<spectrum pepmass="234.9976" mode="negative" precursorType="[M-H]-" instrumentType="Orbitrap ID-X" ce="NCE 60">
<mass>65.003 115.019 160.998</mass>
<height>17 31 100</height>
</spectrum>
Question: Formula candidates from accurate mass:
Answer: C9H7ClF2O3 (-1.3 ppm), C13H4N2OS (+1.9 ppm), C11H6FO3P (+4.3 ppm); 9 CHNOPSFCl formulas within 5 ppm
Question: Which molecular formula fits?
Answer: C9H7ClF2O3
Question: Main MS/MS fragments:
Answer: 160.998 C7H4ClF2-
Question: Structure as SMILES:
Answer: COc1ccc(Cl)cc1C(F)(F)C(=O)O
